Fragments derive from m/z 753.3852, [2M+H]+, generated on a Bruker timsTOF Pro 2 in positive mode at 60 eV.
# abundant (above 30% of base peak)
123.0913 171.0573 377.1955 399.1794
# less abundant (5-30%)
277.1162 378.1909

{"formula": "C22H24N4O2", "smiles": "c1ccccc1-n1ccc(C(=O)Nc2ccc(CC(=O)N(CC)CC)cc2)n1"}
